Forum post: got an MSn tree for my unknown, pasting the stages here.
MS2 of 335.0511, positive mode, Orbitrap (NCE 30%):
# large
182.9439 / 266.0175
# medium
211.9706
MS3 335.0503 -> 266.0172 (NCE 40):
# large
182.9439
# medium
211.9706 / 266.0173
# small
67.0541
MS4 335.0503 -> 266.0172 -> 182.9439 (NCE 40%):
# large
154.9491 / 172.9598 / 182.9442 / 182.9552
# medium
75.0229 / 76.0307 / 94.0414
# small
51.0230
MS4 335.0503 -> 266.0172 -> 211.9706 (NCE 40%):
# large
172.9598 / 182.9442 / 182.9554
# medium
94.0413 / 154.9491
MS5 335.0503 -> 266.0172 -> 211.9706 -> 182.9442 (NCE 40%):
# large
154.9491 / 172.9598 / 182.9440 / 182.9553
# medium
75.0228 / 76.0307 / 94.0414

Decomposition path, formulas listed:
C14H16BrN4O+ -(C2H3N3)-> C12H13BrNO+ -(C5H9N)-> C7H4BrO+
C14H16BrN4O+ -(C2H3N3)-> C12H13BrNO+ -(C4H6)-> C8H7BrNO+ -(CH3N)-> C7H4BrO+
Precursor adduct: [M+H]+. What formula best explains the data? C14H15BrN4O. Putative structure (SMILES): O=C(c1cccc(Br)c1)N1CCC(n2ccnn2)CC1.
